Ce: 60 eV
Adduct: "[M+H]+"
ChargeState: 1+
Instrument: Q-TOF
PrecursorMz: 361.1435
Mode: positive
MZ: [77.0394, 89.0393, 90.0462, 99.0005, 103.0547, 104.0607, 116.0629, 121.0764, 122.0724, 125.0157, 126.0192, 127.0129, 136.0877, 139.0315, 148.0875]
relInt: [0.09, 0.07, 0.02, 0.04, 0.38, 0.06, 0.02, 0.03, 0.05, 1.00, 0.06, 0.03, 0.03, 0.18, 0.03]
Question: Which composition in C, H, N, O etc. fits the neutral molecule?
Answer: C18H21ClN4O2
Question: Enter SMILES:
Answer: Cc1c(-c2cc(CNC(CCO)c3ccc(Cl)cc3)on2)cnn1C
